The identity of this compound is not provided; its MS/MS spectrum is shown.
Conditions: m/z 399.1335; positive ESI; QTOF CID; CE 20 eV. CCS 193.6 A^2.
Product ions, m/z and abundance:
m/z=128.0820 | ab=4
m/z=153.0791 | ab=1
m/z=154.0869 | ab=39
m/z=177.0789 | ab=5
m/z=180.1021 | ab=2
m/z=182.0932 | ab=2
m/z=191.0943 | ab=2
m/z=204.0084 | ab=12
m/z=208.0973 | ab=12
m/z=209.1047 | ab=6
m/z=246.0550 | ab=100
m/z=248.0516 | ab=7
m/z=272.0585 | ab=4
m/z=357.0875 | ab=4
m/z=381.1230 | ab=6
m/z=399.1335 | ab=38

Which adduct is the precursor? [M+H]+
Neutral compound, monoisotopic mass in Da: 398.1260
Give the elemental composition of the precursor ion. C16H23N4O6S+
What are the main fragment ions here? 381.1230 C16H21N4O5S+; 208.0973 C11H14NO3+; 154.0869 C8H12NO2+
Peak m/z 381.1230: C16H21N4O5S+
What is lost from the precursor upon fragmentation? H2O (water) to 381.1230
What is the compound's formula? C16H22N4O6S
Determine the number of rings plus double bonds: 8
What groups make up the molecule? amide, sulfone, methoxy, benzene ring
Putative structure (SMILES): CCCn1c(O)nnc1S(=O)(=O)C(C)C(=O)Nc1ccc(OC)c(OC)c1
Name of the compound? N-(3,4-dimethoxyphenyl)-2-[(5-hydroxy-4-propyl-4H-1,2,4-triazol-3-yl)sulfonyl]propanamide
